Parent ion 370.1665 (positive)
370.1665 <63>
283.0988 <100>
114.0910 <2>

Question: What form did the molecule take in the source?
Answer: [M+H]+
Question: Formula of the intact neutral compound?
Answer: C19H20FN5O2
Question: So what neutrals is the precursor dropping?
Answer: C4H9NO (morpholine) to 283.0988
Question: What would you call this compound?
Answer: 5-[3-(4-FLUOROPHENYL)-1,2,4-OXADIAZOL-5-YL]-N-[2-(MORPHOLIN-4-YL)ETHYL]PYRIDIN-2-AMINE
Question: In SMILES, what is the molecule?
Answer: Fc1ccc(-c2noc(-c3ccc(NCCN4CCOCC4)nc3)n2)cc1
Question: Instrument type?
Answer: Orbitrap ID-X
Question: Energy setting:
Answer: 20% (normalized)
